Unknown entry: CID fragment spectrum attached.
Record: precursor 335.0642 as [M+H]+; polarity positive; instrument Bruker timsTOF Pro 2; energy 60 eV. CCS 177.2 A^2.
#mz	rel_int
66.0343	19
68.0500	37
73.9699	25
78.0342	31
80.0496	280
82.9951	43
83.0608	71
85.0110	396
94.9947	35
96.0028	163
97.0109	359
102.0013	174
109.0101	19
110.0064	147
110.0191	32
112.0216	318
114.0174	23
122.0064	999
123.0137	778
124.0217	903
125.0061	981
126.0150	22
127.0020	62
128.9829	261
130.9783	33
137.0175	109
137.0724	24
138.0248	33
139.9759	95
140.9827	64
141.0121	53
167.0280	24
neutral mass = 334.0558
precursor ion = C14H15N4O2S2+
fragments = 141.0121 C5H5N2OS+; 137.0175 C6H5N2S+; 97.0109 C5H5S+; 96.0028 C5H4S+; 94.9947 C5H3S+; 85.0110 C4H5S+; 83.0608 C4H7N2+; 82.9951 C4H3S+
formula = C14H14N4O2S2
rdbe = 10
groups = thioether; thiophene
smiles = n1nc(-c2sccc2C)oc1SC(C)c1nc(C2CC2)no1
